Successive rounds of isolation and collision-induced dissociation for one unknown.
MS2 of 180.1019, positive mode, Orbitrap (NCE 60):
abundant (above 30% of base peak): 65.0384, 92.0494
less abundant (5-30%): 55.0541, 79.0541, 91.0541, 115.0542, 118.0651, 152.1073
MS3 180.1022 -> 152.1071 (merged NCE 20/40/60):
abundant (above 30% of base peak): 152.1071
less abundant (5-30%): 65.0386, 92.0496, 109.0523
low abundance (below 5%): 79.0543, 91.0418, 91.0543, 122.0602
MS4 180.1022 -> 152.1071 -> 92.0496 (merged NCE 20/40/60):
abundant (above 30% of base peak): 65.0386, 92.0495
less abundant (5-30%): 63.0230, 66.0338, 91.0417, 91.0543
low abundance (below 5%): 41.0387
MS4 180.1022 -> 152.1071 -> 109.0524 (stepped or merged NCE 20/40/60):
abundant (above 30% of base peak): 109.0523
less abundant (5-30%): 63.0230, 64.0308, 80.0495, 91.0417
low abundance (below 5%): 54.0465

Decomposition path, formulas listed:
C10H14NO2+ -(CO)-> C9H14NO+ -(C3H8O)-> C6H6N+
C10H14NO2+ -(CO)-> C9H14NO+ -(C3H7)-> C6H7NO+
1. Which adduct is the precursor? [M+H]+
2. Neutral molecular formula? C10H13NO2
3. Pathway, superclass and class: Alkaloids / Nicotinic acid alkaloids / Pyridine alkaloids
4. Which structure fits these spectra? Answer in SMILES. CCCCc1ccc(C(=O)O)nc1
5. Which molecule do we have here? fusaric acid
6. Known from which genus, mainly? Fusarium
